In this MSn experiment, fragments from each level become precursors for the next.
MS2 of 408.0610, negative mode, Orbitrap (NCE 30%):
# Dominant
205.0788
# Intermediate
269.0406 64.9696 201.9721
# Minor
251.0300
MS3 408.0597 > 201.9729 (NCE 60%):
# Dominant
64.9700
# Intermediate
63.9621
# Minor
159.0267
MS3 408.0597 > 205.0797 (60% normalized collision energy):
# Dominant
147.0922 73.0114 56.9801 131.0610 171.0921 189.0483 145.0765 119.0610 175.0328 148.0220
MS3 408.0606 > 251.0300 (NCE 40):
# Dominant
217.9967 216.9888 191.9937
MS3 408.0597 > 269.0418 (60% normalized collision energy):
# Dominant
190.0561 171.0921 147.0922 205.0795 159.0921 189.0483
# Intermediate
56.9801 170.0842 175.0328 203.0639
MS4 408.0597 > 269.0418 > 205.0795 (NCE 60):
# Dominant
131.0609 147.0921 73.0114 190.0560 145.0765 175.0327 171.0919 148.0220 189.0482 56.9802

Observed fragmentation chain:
C18H19ClN3O2S2- -(C11H14N2S)-> C7H5ClNO2S-
C18H19ClN3O2S2- -(C7H6ClN)-> C11H13N2O2S2- -(O2S)-> C11H13N2S-
Adduct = [M-H]-
Formula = C18H20ClN3O2S2
Smiles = Cc1[nH]nc(-c2c(C)sc(C)c2S(=O)(=O)NCc2ccc(Cl)cc2)c1C
Name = N-[(4-CHLOROPHENYL)METHYL]-4-(3,4-DIMETHYL-1H-PYRAZOL-5-YL)-2,5-DIMETHYLTHIOPHENE-3-SULFONAMIDE
